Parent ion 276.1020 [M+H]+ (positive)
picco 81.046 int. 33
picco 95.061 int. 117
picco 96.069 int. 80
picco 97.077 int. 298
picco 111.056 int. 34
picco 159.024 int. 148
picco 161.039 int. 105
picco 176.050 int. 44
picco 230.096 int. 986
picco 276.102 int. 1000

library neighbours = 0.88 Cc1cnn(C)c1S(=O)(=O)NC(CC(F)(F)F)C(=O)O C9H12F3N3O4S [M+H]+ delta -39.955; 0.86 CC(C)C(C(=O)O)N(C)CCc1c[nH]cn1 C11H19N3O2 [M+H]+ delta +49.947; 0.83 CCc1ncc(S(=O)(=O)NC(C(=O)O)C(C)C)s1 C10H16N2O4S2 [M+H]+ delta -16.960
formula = C10H17N3O4S
smiles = Cc1cnn(C)c1S(=O)(=O)NC(C(=O)O)C(C)C
name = 2-(1,4-dimethyl-1H-pyrazole-5-sulfonamido)-3-methylbutanoic acid
instrument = Bruker timsTOF Pro 2
collision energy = stepped 20/40/60 eV
ccs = 157.2
